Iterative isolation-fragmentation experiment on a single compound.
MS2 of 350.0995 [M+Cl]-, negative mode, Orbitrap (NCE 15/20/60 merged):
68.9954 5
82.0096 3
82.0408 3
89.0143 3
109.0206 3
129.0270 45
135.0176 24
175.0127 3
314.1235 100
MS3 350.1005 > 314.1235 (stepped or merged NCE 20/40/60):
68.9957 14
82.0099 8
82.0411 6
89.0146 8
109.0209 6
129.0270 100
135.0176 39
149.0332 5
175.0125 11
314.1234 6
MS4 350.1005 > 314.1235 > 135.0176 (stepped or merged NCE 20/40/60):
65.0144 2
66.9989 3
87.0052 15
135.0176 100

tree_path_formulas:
C13H16ClF3N5O- -(ClH)-> C13H15F3N5O- -(C9H13N3O)-> C4H2F3N2-
1. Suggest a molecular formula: C13H16F3N5O
2. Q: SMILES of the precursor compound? CCCCn1nccc1NC(=O)Cn1ccc(C(F)(F)F)n1
